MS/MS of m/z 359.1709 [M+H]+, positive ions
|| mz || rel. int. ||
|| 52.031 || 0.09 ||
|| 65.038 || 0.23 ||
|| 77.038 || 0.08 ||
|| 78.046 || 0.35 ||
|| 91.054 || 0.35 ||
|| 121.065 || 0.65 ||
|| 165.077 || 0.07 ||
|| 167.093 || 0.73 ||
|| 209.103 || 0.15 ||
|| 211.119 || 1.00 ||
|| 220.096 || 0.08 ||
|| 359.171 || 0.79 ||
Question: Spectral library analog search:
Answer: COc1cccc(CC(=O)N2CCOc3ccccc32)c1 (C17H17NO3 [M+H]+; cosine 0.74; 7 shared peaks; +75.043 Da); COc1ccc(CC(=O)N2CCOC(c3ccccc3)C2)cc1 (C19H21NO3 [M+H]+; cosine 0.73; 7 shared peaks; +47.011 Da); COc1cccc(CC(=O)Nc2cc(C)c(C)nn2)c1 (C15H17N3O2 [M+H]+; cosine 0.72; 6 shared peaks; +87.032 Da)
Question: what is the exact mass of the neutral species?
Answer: 358.1641
Question: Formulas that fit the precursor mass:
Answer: C18H22N4O4 (-1.3 ppm), C17H30Cl2F2O (-1.5 ppm), C13H31ClN4OS2 (+2.4 ppm), C12H31N4O2PS2 (+2.8 ppm), C15H23FN4O5 (-4.5 ppm); 33 CHNOPSFCl formulas within 5 ppm
Question: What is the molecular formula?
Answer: C18H22N4O4
Question: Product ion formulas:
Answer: 211.119 C9H15N4O2+; 167.093 C7H11N4O+; 121.065 C8H9O+
Question: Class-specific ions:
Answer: 91.054 = benzyl/tropylium; 77.038 = phenyl
Question: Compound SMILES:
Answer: COc1cccc(CC(=O)Nc2cnn(C)c(=O)c2N2CCOCC2)c1
Question: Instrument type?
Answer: Orbitrap ID-X, MSn scans merged into one pseudo-MS2
Question: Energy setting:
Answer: stepped or merged NCE 20/40/45/60
